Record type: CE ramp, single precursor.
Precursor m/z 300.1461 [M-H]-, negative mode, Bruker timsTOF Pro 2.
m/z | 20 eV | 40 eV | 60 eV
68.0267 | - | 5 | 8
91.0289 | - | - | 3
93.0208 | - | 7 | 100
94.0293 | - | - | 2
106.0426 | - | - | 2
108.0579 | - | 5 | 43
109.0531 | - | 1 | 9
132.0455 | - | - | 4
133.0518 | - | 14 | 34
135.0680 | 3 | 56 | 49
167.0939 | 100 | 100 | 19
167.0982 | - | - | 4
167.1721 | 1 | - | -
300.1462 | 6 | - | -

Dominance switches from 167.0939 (C7H11N4O-) to 93.0208 (C3HN4-) across the collision energy range.
1. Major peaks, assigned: 167.0939 C7H11N4O-; 135.0680 C6H7N4-; 133.0518 C6H5N4-; 108.0579 C5H6N3-; 93.0208 C3HN4-
2. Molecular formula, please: C15H19N5O2
3. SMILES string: COC1CC(c2ncn[nH]2)N(C(=O)Cc2ccc(C)nc2)C1
